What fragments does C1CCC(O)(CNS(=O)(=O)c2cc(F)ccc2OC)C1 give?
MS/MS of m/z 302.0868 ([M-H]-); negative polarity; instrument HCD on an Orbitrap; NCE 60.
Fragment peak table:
204.0124 / 100, 126.0115 / 10, 125.0396 / 14, 125.0275 / 86, 95.0296 / 44 C6H4F-, 79.9805 / 8 H2NO2S-, 77.9649 / 23 NO2S-, 63.9618 / 8 O2S-
